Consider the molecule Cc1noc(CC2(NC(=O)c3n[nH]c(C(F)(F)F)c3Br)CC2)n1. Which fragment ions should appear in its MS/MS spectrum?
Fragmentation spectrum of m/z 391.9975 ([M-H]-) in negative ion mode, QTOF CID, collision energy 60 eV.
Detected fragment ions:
64.007 3 C3N2-
78.920 100 Br-
117.930 65
142.926 13
212.928 79 C4HBrF3N2-
